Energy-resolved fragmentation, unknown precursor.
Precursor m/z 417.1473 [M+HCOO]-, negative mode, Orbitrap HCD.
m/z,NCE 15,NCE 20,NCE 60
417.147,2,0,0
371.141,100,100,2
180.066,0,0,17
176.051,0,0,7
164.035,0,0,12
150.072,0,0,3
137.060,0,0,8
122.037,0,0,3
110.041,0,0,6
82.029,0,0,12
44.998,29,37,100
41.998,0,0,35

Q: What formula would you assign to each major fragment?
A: 371.141 C20H20FN2O4-, 180.066 C9H10NO3-, 164.035 C8H6NO3-, 82.029 C4H4NO-, 41.998 CNO-
Q: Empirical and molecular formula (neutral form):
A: C20H21FN2O4
Q: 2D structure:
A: COc1cc(OC)cc(C(=O)NCC2CC(=O)N(c3ccc(F)cc3)C2)c1
